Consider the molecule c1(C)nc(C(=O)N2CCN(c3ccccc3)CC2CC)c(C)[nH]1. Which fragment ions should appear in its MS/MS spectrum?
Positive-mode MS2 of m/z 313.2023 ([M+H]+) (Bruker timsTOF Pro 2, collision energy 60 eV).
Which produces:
strong (>30%): 123.0556
medium (5-30%): 82.0293 95.0608 106.0656 122.0717
weak (<5%): 118.0656 120.0811 148.1127
